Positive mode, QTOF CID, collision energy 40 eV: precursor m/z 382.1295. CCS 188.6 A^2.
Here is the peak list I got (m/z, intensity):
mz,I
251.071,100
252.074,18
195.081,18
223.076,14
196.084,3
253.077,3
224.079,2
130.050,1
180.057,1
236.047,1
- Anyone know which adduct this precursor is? [M+H]+
- What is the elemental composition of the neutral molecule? C21H19NO6
- Molecular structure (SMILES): COc1ccc2c(-c3ccccc3)c(C(=O)N3CCOC(C(=O)O)C3)oc2c1
